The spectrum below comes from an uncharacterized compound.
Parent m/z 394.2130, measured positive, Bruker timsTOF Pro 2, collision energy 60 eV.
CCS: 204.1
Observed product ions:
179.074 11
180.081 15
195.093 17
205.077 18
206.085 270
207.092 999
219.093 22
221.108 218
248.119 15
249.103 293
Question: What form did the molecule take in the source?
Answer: [M+H]+
Question: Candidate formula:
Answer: C23H27N3O3
Question: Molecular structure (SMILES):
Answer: O=C(CCc1nc2ccccc2n1-c1ccccc1)NCC1(CO)CCOCC1
